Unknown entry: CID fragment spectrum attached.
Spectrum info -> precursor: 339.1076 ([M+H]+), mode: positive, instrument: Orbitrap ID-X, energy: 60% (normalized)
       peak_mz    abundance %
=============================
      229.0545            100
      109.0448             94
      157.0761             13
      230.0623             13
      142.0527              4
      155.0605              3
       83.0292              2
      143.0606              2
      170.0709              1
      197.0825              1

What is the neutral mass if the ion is [M+H]+? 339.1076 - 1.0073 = 338.1003 Da.
Mass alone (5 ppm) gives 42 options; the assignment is C18H15FN4S, error +0.5 ppm, RDBE 13.
Fragment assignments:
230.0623 C11H10N4S+, loss of C7H6F
229.0545 C11H9N4S+, loss of C7H7F
109.0448 C7H6F+, loss of C11H10N4S; fluorobenzyl
We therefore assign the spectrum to Cn1c(SCc2ccc(F)cc2)nnc1-c1c[nH]c2ccccc12, a compound of formula C18H15FN4S.
